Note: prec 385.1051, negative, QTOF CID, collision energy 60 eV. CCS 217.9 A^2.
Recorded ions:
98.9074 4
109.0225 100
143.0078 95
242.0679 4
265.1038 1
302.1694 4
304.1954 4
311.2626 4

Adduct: [M-H]-
Formula: C17H18ClF3N4O
Smiles: O=C(Nc1cnn(CC(F)(F)F)c1)N1CCC(c2cccc(Cl)c2)CC1
Name: 4-(3-chlorophenyl)-N-[1-(2,2,2-trifluoroethyl)-1H-pyrazol-4-yl]piperidine-1-carboxamide
